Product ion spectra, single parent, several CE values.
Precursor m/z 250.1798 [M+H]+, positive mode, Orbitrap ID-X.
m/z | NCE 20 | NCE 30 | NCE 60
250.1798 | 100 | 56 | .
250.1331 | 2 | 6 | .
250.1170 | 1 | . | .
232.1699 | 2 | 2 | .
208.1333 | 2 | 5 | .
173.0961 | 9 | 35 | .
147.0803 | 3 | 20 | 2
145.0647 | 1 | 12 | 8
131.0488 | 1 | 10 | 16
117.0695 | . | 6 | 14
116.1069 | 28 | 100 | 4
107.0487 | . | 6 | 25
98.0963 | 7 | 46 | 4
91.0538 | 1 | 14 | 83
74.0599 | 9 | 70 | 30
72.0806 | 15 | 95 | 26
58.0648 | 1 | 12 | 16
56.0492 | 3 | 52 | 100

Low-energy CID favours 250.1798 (C15H24NO2+), whereas high-energy CID favours 56.0492 (C3H6N+).
1. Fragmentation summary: 173.0961 C12H13O+, 147.0803 C10H11O+, 145.0647 C10H9O+, 131.0488 C9H7O+, 117.0695 C9H9+, 116.1069 C6H14NO+, 107.0487 C7H7O+, 98.0963 C6H12N+
2. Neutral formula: C15H23NO2
3. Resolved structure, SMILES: C=CCc1ccccc1OCC(O)CNC(C)C
4. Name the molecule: Alprenolol
